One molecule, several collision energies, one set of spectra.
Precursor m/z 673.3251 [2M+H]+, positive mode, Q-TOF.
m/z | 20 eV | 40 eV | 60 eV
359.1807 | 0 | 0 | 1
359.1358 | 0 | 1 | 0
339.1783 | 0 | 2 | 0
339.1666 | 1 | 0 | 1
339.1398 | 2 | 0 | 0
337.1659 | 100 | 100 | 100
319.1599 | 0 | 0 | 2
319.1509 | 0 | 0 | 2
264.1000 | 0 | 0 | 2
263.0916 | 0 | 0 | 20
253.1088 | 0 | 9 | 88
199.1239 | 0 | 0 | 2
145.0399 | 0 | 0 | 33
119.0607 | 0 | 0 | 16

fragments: 337.1659 C19H21N4O2+, 263.0916 C15H11N4O+, 253.1088 C14H13N4O+, 145.0399 C8H5N2O+, 119.0607 C7H7N2+
formula: C19H20N4O2
smiles: CC(C)(C)C(=O)Nc1ccc(NC(=O)c2ccc3[nH]cnc3c2)cc1
